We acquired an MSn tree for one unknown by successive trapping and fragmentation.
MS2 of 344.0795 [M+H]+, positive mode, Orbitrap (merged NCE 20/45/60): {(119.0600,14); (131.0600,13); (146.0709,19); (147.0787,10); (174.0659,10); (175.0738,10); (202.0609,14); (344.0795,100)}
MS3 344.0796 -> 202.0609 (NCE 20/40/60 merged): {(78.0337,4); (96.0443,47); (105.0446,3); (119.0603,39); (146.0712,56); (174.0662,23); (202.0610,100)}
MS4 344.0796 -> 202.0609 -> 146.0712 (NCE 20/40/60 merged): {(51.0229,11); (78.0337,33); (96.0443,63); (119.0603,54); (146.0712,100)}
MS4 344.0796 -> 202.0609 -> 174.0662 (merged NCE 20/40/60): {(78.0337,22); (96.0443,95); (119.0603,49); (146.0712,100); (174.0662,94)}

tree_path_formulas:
C17H15ClN3O3+ -(C7H7ClO)-> C10H8N3O2+ -(C2O2)-> C8H8N3+
C17H15ClN3O3+ -(C7H7ClO)-> C10H8N3O2+ -(CO)-> C9H8N3O+
- From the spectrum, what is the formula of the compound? C17H14ClN3O3
- Compound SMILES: Cc1nc2ccccn2c(=O)c1NC(=O)COc1ccc(Cl)cc1
